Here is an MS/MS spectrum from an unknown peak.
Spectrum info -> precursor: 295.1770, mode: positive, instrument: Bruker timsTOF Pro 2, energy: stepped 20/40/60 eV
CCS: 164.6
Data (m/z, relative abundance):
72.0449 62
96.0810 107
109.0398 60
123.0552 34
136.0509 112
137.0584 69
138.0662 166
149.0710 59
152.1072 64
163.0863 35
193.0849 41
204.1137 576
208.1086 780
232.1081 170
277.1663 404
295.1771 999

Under [M+H]+, neutral M equals 295.1770 - 1.0073 = 294.1697 Da.
Note: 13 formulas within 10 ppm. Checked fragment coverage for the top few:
C14H22N4O3 +1.8 ppm, 94%
C12H24F2N4S +2.5 ppm, 32%
C9H23ClN8O +4.7 ppm, 72%
C8H23N8O2P +5.3 ppm, 84%
Going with C14H22N4O3 here - most fragments fit it, +1.8 ppm off, RDBE 6.
So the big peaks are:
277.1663 C14H21N4O2+, loss of water (H2O)
232.1081 C12H14N3O2+, loss of C2H9NO
208.1086 C10H14N3O2+, loss of C4H9NO
204.1137 C11H14N3O+, loss of C3H9NO2
152.1072 C9H14NO+, loss of C5H9N3O2
138.0662 C6H8N3O+, loss of C8H15NO2
137.0584 C8H9O2+, loss of C6H14N4O
136.0509 C6H6N3O+, loss of C8H17NO2
96.0810 C6H10N+, loss of C8H13N3O3
Which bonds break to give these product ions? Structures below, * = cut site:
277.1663 *C1(CC(=O)N(C)C)CCCN(c2cc(OC)ncn2)C1
232.1081 *C(=O)CC1(*)CCCN(c2cc(OC)ncn2)C1
208.1086 *C1(O)CCCN(c2cc(OC)ncn2)C1
204.1137 *CC1(*)CCCN(c2cc(OC)ncn2)C1
Output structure OC1(CC(=O)N(C)C)CCCN(c2cc(OC)ncn2)C1, formula C14H22N4O3.
